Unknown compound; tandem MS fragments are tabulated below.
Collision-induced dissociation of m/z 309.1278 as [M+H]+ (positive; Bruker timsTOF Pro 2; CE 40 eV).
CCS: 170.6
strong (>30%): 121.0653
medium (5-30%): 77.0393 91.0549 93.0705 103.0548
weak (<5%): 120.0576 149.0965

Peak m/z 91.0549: C7H7+
Mass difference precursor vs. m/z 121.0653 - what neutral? C7H12N2O2S
MolecularFormula: C15H20N2O3S
Structure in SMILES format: CCOc1cc(S(=O)(=O)n2nc(C)cc2C)c(C)cc1C
